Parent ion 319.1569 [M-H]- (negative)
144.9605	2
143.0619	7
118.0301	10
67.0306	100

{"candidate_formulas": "C16H29FOS2 (-0.7 ppm), C19H20N4O (+1.5 ppm), C11H24N6O3S (+3.5 ppm); 32 CHNOPSFCl formulas within 10 ppm", "formula": "C19H20N4O", "fragments": "143.0619 C9H7N2-, 118.0301 C7H4NO-, 67.0306 C3H3N2-", "smiles": "CCNCc1ccccc1NC(=O)c1cccc(-n2cccn2)c1", "instrument": "Bruker timsTOF Pro 2", "collision_energy": "60 eV", "ccs": "179.8"}
